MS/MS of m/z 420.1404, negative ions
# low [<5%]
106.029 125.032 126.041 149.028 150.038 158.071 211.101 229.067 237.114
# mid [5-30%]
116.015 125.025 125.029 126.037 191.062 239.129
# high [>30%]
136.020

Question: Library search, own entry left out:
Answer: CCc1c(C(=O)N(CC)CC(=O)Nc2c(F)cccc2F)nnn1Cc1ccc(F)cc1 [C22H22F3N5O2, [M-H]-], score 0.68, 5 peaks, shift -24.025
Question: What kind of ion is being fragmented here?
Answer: [M+Cl]-
Question: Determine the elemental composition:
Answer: C20H21F2N5O
Question: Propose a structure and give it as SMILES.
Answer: CC(C(=O)Nc1ccc(F)cc1F)N1CCC(c2nnc3ccccn23)CC1
Question: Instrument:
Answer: Bruker timsTOF Pro 2
Question: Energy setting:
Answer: 60 eV
Question: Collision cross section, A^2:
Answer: 197.5
